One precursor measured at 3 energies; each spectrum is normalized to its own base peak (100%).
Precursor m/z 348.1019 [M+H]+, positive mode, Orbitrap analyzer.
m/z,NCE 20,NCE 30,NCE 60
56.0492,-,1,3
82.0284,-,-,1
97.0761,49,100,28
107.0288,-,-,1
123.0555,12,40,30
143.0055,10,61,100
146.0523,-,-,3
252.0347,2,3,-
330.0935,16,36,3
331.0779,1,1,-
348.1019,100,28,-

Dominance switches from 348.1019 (C16H16ClFN5O+) to 143.0055 (C7H5ClF+) across the collision energy range.
Which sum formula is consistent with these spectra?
C16H15ClFN5O
Can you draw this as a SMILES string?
Cc1nn(C)cc1C(=O)Nc1ccn(Cc2c(F)cccc2Cl)n1
